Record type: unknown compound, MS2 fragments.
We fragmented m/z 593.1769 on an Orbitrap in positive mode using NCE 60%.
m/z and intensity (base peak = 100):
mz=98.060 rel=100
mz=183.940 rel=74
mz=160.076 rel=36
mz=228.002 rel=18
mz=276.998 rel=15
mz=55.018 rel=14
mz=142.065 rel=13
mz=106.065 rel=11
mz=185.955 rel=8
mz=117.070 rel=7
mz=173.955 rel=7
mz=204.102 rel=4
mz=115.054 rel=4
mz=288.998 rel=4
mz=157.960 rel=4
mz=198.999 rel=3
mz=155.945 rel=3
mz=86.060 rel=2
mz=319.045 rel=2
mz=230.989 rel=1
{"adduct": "[M]+", "formula": "C30H34BrN4O4+", "groups": "amide; carbamate; benzene ring; pyridine; aryl bromide", "smiles": "CCC[n+]1cc(Br)cc(C(=O)N(CCC(=O)NCCOC(=O)N2CCc3ccccc3C2)c2ccccc2)c1"}
